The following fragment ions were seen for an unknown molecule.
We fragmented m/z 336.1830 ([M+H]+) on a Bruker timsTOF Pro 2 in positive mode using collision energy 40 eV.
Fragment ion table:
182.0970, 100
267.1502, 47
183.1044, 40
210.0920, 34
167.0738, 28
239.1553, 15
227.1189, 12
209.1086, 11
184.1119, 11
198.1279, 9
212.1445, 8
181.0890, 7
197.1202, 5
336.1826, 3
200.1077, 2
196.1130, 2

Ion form [M+H]+; neutral M computed as 336.1830 - 1.0073 = 335.1757.
10 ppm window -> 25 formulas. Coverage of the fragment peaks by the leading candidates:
C16H22FN5O2 -0.1 ppm, 86%
C11H23ClFN9 +2.5 ppm, 86%
C19H21N5O +3.3 ppm, 100%
C11H25N7O3S +5.3 ppm, 100%
Equal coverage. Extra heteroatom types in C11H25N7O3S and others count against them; C19H21N5O stands (+3.3 ppm, RDBE 12).
Fragment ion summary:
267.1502 C17H19N2O+, loss of C2H3N3
210.0920 C14H12NO+, loss of C5H10N4
183.1044 C13H13N+, loss of C6H9N4O
182.0970 C13H12N+, loss of C6H10N4O
167.0738 C12H9N+, loss of C7H13N4O
Observed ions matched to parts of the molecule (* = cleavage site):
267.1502 *CC(C)NC(=O)c1cc(C2CC2)nc2ccc(C)cc12
210.0920 *C(=O)c1cc(C2CC2)nc2ccc(C)cc12
183.1044 *c1cc(C2CC2)nc2ccc(C)cc12
182.0970 *c1cc(C2CC2)nc2ccc(C)cc12
Result: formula C19H21N5O, SMILES Cc1ccc2nc(C3CC3)cc(C(=O)NC(C)Cn3cncn3)c2c1
